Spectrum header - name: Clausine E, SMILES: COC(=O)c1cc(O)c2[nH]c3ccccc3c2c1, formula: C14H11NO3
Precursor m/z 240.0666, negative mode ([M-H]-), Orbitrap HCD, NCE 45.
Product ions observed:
(181.0524,100) [C12H7NO-];
(240.0656,45) [C14H10NO3-];
(184.0394,20);
(157.0524,15);
(129.0576,10);
(212.0344,7);
(197.0473,7) [C12H7NO2-];
(153.0576,3) [C11H7N-]
